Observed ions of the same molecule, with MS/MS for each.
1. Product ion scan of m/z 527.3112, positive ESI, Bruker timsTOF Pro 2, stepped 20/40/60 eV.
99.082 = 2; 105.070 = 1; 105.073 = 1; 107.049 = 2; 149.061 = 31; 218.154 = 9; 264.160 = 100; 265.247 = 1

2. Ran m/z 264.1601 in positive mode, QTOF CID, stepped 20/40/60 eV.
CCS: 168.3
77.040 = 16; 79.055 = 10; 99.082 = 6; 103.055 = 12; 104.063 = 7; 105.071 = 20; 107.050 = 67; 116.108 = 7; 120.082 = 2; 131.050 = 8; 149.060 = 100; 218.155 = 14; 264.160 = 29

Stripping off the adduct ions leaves 263.1520 from 527.3112 as [2M+H]+, 263.1528 from 264.1601 as [M+H]+.
Question: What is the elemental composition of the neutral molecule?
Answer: C15H21NO3
Question: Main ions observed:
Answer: from the [2M+H]+ precursor, 264.160 C15H22NO3+; 218.154 C14H20NO+; 149.061 C9H9O2+
Question: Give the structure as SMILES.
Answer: CC(C)(C)CC(=O)NCc1ccc(CC(=O)O)cc1
